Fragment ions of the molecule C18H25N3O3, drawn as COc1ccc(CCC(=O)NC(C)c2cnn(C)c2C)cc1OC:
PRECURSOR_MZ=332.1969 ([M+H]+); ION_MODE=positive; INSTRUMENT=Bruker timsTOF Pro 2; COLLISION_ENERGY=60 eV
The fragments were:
MZ | 79.054 | 80.050 | 81.057 | 82.065 | 94.066 | 95.061 | 96.081 | 97.076 | 107.050 | 107.061 | 108.057 | 108.069 | 123.092 | 135.045 | 138.103 | 151.076
height | 3 | 7 | 4 | 12 | 3 | 5 | 2 | 7 | 6 | 4 | 3 | 6 | 100 | 2 | 2 | 19
CCS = 170.1
